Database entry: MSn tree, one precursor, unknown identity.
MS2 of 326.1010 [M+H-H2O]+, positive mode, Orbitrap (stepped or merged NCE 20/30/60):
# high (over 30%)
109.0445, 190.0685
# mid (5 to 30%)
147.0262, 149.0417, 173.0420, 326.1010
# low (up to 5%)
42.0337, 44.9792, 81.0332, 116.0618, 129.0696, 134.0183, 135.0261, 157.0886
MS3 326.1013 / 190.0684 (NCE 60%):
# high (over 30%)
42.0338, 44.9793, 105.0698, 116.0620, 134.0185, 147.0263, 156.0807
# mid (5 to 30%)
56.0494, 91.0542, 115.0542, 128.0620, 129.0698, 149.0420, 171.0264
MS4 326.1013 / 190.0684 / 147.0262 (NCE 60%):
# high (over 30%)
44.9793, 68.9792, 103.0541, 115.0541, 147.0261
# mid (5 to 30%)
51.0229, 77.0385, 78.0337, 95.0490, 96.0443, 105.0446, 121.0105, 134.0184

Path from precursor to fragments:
C19H17FNOS+, minus C8H5FO gives C11H12NS+, minus C2H5N gives C9H7S+
Q: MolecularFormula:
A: C19H18FNO2S
Q: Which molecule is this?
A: N-[2-(1-benzothiophen-2-yl)-2-hydroxypropyl]-2-(4-fluorophenyl)acetamide
Q: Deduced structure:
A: CC(O)(CNC(=O)Cc1ccc(F)cc1)c1cc2ccccc2s1
